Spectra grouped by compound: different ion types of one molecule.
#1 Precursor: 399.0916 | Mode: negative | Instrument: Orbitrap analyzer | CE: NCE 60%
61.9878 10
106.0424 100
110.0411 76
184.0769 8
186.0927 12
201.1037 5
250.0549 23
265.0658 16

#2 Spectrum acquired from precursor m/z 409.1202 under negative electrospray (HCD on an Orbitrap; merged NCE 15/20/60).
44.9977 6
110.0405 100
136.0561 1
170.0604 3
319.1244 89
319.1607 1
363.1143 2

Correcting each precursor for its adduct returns 364.1222 from 399.0916 as [M+Cl]-; 364.1220 from 409.1202 as [M+HCOO]-.
{"formula": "C21H17FN2O3", "fragments": "from the [M+HCOO]- precursor, 319.1244 C20H16FN2O-; 110.0405 C6H5FN-; 44.9977 CHO2-", "smiles": "O=C(NCC1CN(c2ccc(F)cc2)C(=O)O1)c1cccc2ccccc12"}
